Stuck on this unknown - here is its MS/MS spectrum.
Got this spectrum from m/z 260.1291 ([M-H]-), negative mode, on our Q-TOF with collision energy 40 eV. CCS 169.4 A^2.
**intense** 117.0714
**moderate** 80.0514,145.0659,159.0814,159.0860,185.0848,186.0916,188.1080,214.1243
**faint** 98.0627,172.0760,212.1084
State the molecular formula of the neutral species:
C15H19NO3
Assigned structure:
CCN(C(=O)c1ccc2c(c1)CCC2)C(C)C(=O)O
